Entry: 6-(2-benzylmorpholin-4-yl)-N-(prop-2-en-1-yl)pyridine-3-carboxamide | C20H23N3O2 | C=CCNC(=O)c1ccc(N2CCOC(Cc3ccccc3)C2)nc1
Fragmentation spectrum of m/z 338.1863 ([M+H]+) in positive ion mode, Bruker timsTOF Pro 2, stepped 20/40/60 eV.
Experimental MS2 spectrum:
(78.035 0.03), (91.055 0.25), (115.055 0.08), (117.070 0.14), (119.061 0.10), (120.068 0.09), (146.072 0.04), (147.056 0.07), (149.071 0.11), (175.074 0.07), (202.098 0.04), (204.114 0.38), (222.124 0.06), (234.124 0.06), (246.125 0.06), (338.187 1.00)
Collision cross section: 185.8
